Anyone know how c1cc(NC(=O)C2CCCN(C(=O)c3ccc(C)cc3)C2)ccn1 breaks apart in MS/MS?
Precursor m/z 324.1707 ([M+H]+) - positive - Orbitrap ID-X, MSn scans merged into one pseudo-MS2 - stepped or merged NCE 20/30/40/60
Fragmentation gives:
strong (>30%): 65.0385 91.0542 95.0603 119.0491 324.1706
medium (5-30%): 109.0647 119.0601 230.1178
